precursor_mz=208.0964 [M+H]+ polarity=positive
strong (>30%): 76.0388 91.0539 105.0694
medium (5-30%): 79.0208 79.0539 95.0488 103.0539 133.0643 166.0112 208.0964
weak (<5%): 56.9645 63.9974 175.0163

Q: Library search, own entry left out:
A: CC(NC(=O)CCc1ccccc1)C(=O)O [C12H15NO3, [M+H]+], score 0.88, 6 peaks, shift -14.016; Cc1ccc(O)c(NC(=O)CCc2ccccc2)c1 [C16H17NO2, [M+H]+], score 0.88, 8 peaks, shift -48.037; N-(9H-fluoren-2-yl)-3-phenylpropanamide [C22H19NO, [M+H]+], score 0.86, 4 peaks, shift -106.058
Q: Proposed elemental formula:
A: C11H13NO3
Q: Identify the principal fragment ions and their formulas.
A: 133.0643 C9H9O+; 105.0694 C8H9+; 91.0539 C7H7+; 79.0539 C6H7+; 76.0388 C2H6NO2+
Q: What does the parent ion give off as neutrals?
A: C2H5NO2 (glycine) to 133.0643
Q: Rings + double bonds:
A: 6
Q: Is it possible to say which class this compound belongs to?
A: Organic acids and derivatives / Carboxylic acids and derivatives
Q: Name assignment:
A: Phenylpropionylglycine
Q: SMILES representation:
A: O=C(O)CNC(=O)CCc1ccccc1
Q: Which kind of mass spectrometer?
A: Orbitrap ID-X
Q: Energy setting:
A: merged NCE 15/20/60
